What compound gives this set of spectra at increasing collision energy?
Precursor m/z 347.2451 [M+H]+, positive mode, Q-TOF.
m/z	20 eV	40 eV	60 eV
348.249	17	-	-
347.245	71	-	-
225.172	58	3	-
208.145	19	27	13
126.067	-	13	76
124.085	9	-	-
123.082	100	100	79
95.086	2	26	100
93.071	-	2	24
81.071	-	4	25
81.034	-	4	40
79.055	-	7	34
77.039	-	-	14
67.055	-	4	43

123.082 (C8H11O+) is most intense at low collision energy but is overtaken by 95.086 (C7H11+) at high collision energy.
Question: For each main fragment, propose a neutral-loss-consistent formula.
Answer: 225.172 C11H21N4O+; 208.145 C11H18N3O+; 126.067 C5H8N3O+; 123.082 C8H11O+; 95.086 C7H11+; 93.071 C7H9+; 81.071 C6H9+; 81.034 C5H5O+
Question: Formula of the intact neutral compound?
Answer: C19H30N4O2
Question: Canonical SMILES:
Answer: Cn1nc(CC2CCCCC2NC(=O)C=C2CCCCC2)n(C)c1=O
